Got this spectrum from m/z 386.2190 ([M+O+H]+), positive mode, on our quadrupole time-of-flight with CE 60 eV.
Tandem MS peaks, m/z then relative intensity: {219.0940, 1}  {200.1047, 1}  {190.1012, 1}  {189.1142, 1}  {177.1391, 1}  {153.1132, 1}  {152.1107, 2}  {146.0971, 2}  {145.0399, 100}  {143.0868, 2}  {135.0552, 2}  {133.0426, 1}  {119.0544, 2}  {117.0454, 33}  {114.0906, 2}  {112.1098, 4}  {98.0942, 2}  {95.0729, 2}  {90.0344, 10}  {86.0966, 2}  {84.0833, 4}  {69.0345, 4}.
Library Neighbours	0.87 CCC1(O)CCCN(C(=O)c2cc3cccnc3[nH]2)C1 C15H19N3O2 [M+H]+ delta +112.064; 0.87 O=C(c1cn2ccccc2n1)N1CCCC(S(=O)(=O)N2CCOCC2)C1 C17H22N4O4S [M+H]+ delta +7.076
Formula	C20H27N5O2
Precursor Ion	C20H28N5O3+
Fragments	145.0399 C8H5N2O+; 117.0454 C7H5N2+; 90.0344 C6H4N+; 69.0345 C4H5O+
Smiles	CN1CCCC1CNC(=O)C1CCCN(C(=O)c2ccc3[nH]ncc3c2)C1
Name	1-(1H-indazole-5-carbonyl)-N-[(1-methylpyrrolidin-2-yl)methyl]piperidine-3-carboxamide
